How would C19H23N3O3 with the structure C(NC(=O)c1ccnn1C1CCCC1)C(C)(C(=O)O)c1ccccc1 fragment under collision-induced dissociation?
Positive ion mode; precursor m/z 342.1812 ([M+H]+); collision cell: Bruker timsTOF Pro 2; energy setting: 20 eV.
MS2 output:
w, 0-5% at m/z 134.0970 [C9H12N+],124.0513 [C5H6N3O+].
m, 5-30% at m/z 274.1193 [C14H16N3O3+],342.1819 [C19H24N3O3+].
s, 30-100% at m/z 228.1141 [C13H14N3O+],256.1086 [C14H14N3O2+].
